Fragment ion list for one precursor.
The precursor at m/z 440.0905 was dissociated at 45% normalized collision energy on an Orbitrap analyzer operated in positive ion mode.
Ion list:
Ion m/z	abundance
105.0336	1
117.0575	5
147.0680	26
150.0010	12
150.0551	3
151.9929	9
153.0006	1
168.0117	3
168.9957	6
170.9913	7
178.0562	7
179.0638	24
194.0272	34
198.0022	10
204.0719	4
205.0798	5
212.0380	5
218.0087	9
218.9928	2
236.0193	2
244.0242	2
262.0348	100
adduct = [M+H]+
fragments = 262.0348 C10H10F2NO3S+; 194.0272 C9H8NO2S+; 147.0680 C9H9NO+
formula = C19H19F2N3O3S2
smiles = c1(-c2ccsc2)c(C)nn(CCNC(=O)c2ccccc2S(=O)(=O)C(F)F)c1C
